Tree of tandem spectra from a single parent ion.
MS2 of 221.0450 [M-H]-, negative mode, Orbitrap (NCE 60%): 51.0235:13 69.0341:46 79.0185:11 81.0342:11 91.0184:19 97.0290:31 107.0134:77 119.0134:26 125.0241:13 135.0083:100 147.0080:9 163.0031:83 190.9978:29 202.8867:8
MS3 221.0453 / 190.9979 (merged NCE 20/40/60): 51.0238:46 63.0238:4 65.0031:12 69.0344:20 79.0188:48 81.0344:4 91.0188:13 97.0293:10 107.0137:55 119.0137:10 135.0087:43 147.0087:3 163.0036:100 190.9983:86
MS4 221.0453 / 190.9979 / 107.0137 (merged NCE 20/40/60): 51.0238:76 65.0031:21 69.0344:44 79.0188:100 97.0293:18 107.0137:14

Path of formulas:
C11H9O5-, minus C2H6 gives C9H3O5-
1. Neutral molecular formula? C11H10O5
2. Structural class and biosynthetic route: Shikimates and Phenylpropanoids / Coumarins / Simple coumarins
3. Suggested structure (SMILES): COc1cc2ccc(=O)oc2c(OC)c1O
4. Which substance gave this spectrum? Isofraxidin
5. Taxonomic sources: Eleutherococcus senticosus, Artemisia minor, Artemisia annua, Toona ciliata and others
